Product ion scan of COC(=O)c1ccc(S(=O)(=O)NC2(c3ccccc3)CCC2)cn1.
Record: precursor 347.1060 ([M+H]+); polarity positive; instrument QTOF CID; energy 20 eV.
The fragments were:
strong (>30%): 217.028
medium (5-30%): 185.002 [C6H5N2O3S+] 347.106 [C17H19N2O4S+] 219.026
weak (<5%): 157.007 [C5H5N2O2S+]
